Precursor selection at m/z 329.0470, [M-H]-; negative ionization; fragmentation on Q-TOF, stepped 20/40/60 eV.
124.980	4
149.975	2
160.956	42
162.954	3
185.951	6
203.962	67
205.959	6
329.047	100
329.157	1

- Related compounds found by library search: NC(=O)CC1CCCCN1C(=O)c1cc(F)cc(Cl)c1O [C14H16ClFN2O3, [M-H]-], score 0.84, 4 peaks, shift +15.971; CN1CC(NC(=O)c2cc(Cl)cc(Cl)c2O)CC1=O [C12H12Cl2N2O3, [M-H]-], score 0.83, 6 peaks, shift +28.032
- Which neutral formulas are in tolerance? C14H16Cl2N2O3 (+1.5 ppm), C18H15FOS2 (-1.7 ppm), C11H20FO4PS2 (+5.5 ppm); 103 CHNOPSFCl formulas within 10 ppm
- Assigned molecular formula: C14H16Cl2N2O3
- SMILES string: O=C(NCCC(=O)N1CCCC1)c1ccc(Cl)c(Cl)c1O
